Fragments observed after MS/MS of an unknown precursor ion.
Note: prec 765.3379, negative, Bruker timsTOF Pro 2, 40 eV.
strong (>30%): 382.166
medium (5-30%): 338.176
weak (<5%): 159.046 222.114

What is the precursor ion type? [2M-H]-. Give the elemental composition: C22H25NO5. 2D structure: COc1cc(C(=O)NC2(C(=O)O)Cc3ccccc3C2)ccc1OCC(C)C.
